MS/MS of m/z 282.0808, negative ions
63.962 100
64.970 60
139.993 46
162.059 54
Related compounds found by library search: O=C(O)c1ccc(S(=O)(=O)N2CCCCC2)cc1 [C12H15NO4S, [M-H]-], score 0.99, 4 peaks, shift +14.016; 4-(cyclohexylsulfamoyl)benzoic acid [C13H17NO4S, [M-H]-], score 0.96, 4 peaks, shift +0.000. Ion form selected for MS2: [M-H]-. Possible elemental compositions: C13H17NO4S (+0.9 ppm), C12H15FN3O2P (-1.8 ppm), C14H10FN5O (+4.0 ppm), C15H19Cl2N (-4.9 ppm); 15 CHNOPSFCl formulas within 5 ppm. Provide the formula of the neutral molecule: C13H17NO4S. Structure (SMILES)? CC1CCCN(S(=O)(=O)c2ccc(C(=O)O)cc2)C1. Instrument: Orbitrap ID-X. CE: 60% (normalized).
